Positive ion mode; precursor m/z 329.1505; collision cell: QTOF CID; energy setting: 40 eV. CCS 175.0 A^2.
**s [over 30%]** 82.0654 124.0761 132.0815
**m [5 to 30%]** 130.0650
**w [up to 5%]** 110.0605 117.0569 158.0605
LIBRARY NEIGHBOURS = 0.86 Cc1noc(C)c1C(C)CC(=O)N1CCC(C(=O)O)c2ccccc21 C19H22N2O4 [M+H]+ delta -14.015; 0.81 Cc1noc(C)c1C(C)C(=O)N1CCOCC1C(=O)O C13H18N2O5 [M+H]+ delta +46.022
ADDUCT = [M+H]+
CANDIDATE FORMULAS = C18H20N2O4 (+2.8 ppm), C13H18F2N6O2 (-8.2 ppm), C15H30ClFS2 (-8.9 ppm); 50 CHNOPSFCl formulas within 10 ppm
FORMULA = C18H20N2O4
FRAGMENTS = 132.0815 C9H10N+; 124.0761 C7H10NO+; 82.0654 C5H8N+
SMILES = Cc1noc(C)c1C(C)C(=O)N1CCC(C(=O)O)c2ccccc21
NAME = 1-[2-(3,5-dimethyl-1,2-oxazol-4-yl)propanoyl]-1,2,3,4-tetrahydroquinoline-4-carboxylic acid
